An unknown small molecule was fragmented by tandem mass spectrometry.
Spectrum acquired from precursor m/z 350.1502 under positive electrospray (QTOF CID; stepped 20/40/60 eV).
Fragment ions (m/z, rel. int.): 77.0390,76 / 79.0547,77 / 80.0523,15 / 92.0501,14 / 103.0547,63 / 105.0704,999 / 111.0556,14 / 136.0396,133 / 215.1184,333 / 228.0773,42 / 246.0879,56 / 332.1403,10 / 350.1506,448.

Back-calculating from [M+H]+, 350.1502 - 1.0073 yields a neutral mass of 349.1429 Da.
Entry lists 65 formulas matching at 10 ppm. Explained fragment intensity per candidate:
C11H21FN7O3P +0.5 ppm, 99%
C20H19N3O3 +0.8 ppm, 98%
C10H17F2N9O3 +2.0 ppm, 98%
C17H20FN3O4 -2.5 ppm, 98%
Tie-break: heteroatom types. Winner C20H19N3O3 (+0.8 ppm, RDBE 13); runner-up C11H21FN7O3P needs more element kinds.
My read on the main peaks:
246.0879 C12H12N3O3+, loss of C8H8
215.1184 C13H15N2O+, loss of C7H5NO2
136.0396 C7H6NO2+, loss of C13H14N2O
105.0704 C8H9+, loss of C12H11N3O3
103.0547 C8H7+, loss of C12H13N3O3
79.0547 C6H7+, loss of C14H13N3O3
77.0390 C6H5+, loss of C14H15N3O3; phenyl
Putative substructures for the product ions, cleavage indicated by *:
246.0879 *n1cccc(NC(=O)c2c[nH]c(C)cc2=O)c1=O
215.1184 *Nc1cccn(Cc2ccc(C)cc2)c1=O
136.0396 *C(=O)c1c[nH]c(C)cc1=O
105.0704 *Cc1ccc(C)cc1
Assigned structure Cc1ccc(Cn2cccc(NC(=O)c3c[nH]c(C)cc3=O)c2=O)cc1; molecular formula C20H19N3O3.
